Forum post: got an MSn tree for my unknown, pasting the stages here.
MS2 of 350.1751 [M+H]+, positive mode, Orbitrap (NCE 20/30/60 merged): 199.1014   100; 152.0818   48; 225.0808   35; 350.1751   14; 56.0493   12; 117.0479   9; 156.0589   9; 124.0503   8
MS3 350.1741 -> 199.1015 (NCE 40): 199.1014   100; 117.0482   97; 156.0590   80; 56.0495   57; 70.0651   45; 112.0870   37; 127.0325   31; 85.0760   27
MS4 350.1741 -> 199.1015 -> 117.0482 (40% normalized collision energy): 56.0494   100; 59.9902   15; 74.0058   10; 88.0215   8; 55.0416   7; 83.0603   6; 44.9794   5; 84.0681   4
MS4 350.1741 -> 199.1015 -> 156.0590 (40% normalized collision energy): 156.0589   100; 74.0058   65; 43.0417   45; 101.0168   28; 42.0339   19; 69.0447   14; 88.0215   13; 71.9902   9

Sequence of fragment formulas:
C15H24N7OS+ -(C7H9N3O)-> C8H15N4S+ -(C2H5N)-> C6H10N3S+
Which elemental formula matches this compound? C15H23N7OS
Report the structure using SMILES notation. N(C(=O)N1CCN(c2nc(CC)ns2)CC1)c1cn(C)nc1CC
